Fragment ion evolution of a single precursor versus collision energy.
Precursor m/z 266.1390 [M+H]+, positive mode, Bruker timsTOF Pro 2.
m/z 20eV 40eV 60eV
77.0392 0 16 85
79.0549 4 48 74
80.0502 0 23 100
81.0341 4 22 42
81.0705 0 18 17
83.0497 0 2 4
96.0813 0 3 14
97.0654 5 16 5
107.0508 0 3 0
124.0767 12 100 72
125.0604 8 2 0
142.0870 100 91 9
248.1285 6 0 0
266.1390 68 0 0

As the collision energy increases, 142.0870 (C7H12NO2+) gives way to 80.0502 (C5H6N+) as the dominant ion.
fragments: 142.0870 C7H12NO2+, 124.0767 C7H10NO+, 97.0654 C6H9O+, 96.0813 C6H10N+, 81.0705 C6H9+, 81.0341 C5H5O+, 80.0502 C5H6N+, 79.0549 C6H7+
formula: C14H19NO4
smiles: O=C(O)C1CC2CCC1N2C(=O)C1CC2CCC1O2
